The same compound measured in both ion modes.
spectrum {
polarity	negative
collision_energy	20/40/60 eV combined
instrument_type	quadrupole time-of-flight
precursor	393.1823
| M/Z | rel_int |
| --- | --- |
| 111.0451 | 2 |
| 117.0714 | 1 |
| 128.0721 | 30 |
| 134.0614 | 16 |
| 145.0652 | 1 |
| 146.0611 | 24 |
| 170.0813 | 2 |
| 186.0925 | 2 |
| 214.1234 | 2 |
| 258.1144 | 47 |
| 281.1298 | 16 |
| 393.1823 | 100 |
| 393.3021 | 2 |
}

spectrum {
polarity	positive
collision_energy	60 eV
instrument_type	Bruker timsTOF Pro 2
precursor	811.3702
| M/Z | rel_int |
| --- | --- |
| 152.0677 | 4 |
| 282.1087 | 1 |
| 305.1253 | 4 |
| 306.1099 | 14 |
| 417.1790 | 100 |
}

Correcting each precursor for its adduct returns 394.1896 from 393.1823 as [M-H]-, 394.1905 from 811.3702 as [2M+Na]+.
formula: C23H26N2O4
fragments: from the [M-H]- precursor, 281.1298 C17H17N2O2-; 258.1144 C15H16NO3-; 146.0611 C9H8NO-; 134.0614 C8H8NO-; 128.0721 C6H10NO2-
smiles: Cc1ccc(C(=O)NC(CC(=O)NC2(CC(=O)O)CCC2)c2ccccc2)cc1
